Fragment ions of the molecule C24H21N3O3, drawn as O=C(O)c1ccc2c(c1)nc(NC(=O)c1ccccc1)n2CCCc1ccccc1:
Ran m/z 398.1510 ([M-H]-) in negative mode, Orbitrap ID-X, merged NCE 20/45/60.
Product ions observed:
132.0564 3 C7H6N3-
145.0404 11 C8H5N2O-
158.0354 60 C8H4N3O-
176.0462 3 C8H6N3O2-
202.0251 14 C9H4N3O3-
236.0821 22 C14H10N3O-
280.0717 43 C15H10N3O3-
354.1592 10 C23H20N3O-
398.1490 100 C24H20N3O3-
